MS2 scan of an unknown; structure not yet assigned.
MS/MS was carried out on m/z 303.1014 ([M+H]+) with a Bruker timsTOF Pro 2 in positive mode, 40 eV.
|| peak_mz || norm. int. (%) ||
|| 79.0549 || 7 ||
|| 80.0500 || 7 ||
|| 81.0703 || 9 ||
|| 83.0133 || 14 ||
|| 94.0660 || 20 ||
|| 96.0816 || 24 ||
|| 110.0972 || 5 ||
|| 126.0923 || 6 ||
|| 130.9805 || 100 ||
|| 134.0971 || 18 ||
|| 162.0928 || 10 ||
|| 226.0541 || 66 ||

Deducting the [M+H]+ adduct from the precursor gives 303.1014 - 1.0073 = 302.0941 Da.
Of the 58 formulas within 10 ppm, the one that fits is C12H18N2O5S (+1.6 ppm, RDBE 5).
Interpreting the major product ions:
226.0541 C10H12NO3S+, loss of C2H7NO2
130.9805 C4H3O3S+, loss of C8H16N2O2
96.0816 C6H10N+, loss of C6H9NO5S
94.0660 C6H8N+, loss of C6H11NO5S
83.0133 C4H3O2+, loss of C8H16N2O3S
We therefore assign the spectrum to CNC(=O)CC1(O)CCCN(S(=O)(=O)c2ccco2)C1, a compound of formula C12H18N2O5S.
